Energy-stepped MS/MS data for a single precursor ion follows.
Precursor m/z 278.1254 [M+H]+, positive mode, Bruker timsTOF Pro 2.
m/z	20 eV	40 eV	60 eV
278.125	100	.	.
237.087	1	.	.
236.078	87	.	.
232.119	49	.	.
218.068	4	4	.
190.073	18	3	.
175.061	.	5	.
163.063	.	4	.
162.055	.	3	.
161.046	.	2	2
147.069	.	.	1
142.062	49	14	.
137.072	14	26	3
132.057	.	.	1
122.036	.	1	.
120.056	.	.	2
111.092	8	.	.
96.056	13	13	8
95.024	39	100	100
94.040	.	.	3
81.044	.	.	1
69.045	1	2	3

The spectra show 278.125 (C12H16N5O3+) as the strongest signal at low energy, with 95.024 (C4H3N2O+) taking its place at high energy.
Provide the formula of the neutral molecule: C12H15N5O3. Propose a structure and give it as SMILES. CCCn1nccc1C(=O)Nc1cnn(CC(=O)O)c1.
